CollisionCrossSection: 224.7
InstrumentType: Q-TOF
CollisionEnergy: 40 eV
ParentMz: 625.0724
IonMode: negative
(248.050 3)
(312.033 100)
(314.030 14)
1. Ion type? [2M-H]-
2. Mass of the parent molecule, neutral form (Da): 313.0400
3. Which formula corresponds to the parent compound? C11H12ClN5O2S
4. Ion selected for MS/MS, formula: C22H23Cl2N10O4S2-
5. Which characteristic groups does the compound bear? sulfonamide, benzene ring, pyrrolidine, aryl chloride
6. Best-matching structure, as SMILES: O=S(=O)(c1cccc(Cl)c1)N1CCC(c2nn[nH]n2)C1
